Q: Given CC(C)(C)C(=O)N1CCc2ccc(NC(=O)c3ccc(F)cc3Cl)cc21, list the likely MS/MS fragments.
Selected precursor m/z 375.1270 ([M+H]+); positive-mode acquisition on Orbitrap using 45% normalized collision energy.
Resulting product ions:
mz,intensity,formula
57.0698,100,C4H9+
118.0650,3,C8H8N+
133.0758,3,C8H9N2+
136.0755,30,
156.9849,11,C7H3ClFO+
273.0591,3,C15H11ClFN2+
291.0694,29,C15H13ClFN2O+
